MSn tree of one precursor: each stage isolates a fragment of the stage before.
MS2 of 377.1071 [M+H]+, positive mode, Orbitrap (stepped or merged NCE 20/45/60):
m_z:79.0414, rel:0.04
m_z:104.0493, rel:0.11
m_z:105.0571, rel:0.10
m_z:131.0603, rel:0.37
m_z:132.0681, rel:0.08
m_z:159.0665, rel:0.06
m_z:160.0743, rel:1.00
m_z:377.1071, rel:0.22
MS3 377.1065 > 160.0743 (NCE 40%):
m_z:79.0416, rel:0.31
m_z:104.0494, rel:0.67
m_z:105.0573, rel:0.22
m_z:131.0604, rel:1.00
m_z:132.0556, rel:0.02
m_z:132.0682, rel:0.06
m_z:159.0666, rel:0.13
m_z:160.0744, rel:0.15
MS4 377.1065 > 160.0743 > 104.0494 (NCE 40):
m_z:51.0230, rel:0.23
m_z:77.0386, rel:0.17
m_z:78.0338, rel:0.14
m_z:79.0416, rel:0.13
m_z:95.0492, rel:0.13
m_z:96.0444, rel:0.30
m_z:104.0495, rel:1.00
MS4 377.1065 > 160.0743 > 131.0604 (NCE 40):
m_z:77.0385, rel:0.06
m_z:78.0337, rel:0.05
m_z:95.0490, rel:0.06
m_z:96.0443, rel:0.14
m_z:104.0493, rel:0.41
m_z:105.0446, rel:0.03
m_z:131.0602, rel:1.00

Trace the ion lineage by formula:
C20H17N4O2S+ -(C12H9O2S)-> C8H8N4+ -(HN2)-> C8H7N2+
1. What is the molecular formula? C20H16N4O2S
2. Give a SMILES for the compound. O=S(=O)(Nc1cc(-c2cccnc2)[nH]n1)c1cccc(-c2ccccc2)c1
